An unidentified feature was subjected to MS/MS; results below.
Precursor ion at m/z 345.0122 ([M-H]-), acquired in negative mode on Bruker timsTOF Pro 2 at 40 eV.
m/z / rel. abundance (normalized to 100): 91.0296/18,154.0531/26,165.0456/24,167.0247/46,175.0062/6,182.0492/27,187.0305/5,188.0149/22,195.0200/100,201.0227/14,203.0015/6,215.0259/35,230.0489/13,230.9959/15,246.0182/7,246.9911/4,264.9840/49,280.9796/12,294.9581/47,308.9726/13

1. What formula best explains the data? C13H12ClFN2O4S
2. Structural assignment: COc1cc(F)c(S(=O)(=O)Nc2ncccc2Cl)cc1OC
